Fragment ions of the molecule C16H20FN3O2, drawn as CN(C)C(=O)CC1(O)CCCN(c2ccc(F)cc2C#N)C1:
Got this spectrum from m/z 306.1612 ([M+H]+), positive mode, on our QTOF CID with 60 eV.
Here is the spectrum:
#,m/e,int,ion
1,147.036,55,C8H4FN2+
2,149.051,18,C8H6FN2+
3,173.056,21,
4,198.072,17,C13H9FN+
5,199.067,87,C12H8FN2+
6,200.075,100,C12H9FN2+
7,213.084,17,C13H10FN2+
8,215.098,23,C13H12FN2+
Collision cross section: 165.2
